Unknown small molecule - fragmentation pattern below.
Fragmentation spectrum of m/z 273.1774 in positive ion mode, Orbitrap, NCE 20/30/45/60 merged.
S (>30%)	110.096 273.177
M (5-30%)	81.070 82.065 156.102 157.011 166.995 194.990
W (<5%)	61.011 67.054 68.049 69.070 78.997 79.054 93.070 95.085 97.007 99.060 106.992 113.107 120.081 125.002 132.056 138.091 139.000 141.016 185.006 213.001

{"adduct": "[M+H]+", "formula": "C14H22F2N2O", "groups": "amide, secondary amine, pyrrolidine", "smiles": "CC1(CNC(=O)C23CCCC2NCC3)CC(F)(F)C1"}
